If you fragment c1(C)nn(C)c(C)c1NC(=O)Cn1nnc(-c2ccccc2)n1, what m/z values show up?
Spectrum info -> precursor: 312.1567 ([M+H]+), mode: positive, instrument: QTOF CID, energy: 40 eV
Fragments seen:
Low (0-5%)	77.0387 [C6H5+] 84.0684 95.0600 [C5H7N2+] 111.0549 125.0950 171.0548 212.1189
Mid (5-30%)	83.0600 104.0499 109.0765 [C6H9N2+] 110.0838 [C6H10N2+] 111.0915 [C6H11N2+] 124.0871 [C6H10N3+] 137.0587
High (30-100%)	152.0823 [C7H10N3O+]
CCS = 181.6
